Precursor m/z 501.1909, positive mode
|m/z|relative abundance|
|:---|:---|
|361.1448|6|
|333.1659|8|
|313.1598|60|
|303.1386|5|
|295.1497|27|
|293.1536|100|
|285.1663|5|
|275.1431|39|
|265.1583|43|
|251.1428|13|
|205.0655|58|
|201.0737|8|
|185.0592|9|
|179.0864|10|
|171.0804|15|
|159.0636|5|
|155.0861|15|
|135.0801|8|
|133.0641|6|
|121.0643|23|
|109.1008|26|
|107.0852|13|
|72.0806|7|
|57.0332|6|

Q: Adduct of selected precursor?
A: [M+H]+
Q: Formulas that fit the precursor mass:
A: C24H35ClFN2O2PS (+1.4 ppm), C25H31F3O5S (-1.6 ppm), C21H37ClO9S (-2.1 ppm), C13H29ClF4N10O2S (+3.2 ppm); 189 CHNOPSFCl formulas within 5 ppm
Q: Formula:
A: C25H31F3O5S
Q: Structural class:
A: Lipids and lipid-like molecules > Steroids and steroid derivatives > Steroid esters
Q: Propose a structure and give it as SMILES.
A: CCC(=O)OC1(C(=O)SCF)C(C)CC2C3CC(F)C4=CC(=O)C=CC4(C)C3(F)C(O)CC21C
Q: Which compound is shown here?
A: Fluticasone propionate
Q: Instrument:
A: Orbitrap ID-X
Q: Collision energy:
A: 20% (normalized)
